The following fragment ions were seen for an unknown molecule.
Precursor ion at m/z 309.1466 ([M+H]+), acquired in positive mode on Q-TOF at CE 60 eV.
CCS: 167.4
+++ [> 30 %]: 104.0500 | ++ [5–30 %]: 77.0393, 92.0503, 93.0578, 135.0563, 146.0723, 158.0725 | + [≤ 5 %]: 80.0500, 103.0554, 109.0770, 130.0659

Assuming [M+H]+, subtracting the adduct gives 309.1466 - 1.0073 = 308.1393 Da for the neutral.
Accurate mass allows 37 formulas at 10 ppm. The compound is C16H16N6O (+2.5 ppm, 12 rings plus double bonds).
Taking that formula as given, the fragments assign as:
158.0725 C9H8N3+, loss of C7H9N3O
135.0563 C7H7N2O+, loss of C9H10N4
93.0578 C6H7N+, loss of C10H10N5O
92.0503 C6H6N+, loss of C10H11N5O
77.0393 C6H5+, loss of C10H12N6O; phenyl
Bond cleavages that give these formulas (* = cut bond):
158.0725 *Cc1nc(-c2ccccc2)n[nH]1
135.0563 *C(=O)NCc1cccnc1
93.0578 *Cc1cccnc1
92.0503 *Cc1cccnc1
Hence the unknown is O=C(NCc1cccnc1)NCc1nc(-c2ccccc2)n[nH]1, corresponding to C16H16N6O.
